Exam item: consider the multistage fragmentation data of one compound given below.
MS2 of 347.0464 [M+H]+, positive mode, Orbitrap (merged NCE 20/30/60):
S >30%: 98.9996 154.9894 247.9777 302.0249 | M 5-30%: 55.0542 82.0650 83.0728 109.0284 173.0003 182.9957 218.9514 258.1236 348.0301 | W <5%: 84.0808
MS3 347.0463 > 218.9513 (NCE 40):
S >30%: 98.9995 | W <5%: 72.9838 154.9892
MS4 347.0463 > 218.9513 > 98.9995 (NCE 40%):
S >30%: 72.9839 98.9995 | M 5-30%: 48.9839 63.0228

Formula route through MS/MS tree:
C13H16ClN2O5S+ -(C6H12N2O)-> C7H4ClO4S+
formula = C13H15ClN2O5S
smiles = NC(=O)C1CCCN(S(=O)(=O)c2ccc(C(=O)O)cc2Cl)C1
name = 4-[(3-carbamoylpiperidin-1-yl)sulfonyl]-3-chlorobenzoic acid
